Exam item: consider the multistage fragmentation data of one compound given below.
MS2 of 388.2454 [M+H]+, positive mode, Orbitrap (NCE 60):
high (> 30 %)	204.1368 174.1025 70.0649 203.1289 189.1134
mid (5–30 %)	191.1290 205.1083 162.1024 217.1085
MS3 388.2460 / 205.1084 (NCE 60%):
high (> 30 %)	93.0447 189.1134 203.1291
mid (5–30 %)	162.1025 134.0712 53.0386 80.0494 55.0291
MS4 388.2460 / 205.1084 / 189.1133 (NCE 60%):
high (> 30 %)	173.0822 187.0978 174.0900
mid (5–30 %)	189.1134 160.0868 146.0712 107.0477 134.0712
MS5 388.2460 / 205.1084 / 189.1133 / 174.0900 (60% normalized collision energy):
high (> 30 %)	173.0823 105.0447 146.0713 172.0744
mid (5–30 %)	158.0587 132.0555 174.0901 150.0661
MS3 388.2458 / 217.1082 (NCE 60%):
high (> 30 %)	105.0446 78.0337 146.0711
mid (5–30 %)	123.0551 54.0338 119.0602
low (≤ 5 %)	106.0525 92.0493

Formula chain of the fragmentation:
C19H30N7O2+, minus C9H17N3O gives C10H13N4O+, minus O gives C10H13N4+, minus CH3 gives C9H10N4+
C19H30N7O2+, minus C8H17N3O gives C11H13N4O+
Q: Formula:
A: C19H29N7O2
Q: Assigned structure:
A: CCc1noc(CN(C)C(=O)c2nc(C)c(C)c(N3CCC(N(C)C)C3)n2)n1
